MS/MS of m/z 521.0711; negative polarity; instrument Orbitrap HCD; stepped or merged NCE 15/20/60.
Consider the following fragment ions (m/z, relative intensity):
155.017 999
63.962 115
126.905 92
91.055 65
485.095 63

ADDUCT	[M+Cl]-
NEUTRAL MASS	486.1016
CANDIDATE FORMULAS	C24H23ClN2O5S (+0.2 ppm), C19H26ClF3N2O3S2 (-1.7 ppm), C19H24Cl2N6O3S (+1.9 ppm), C14H29ClFN2O9PS (+2.7 ppm), C22H19F5N2O3S (-4.0 ppm); 235 CHNOPSFCl formulas within 5 ppm
FORMULA	C24H23ClN2O5S
RDBE	14
SMILES	Cc1ccc(S(=O)(=O)N(CC(=O)Nc2ccc3c(c2)OCCO3)Cc2ccc(Cl)cc2)cc1
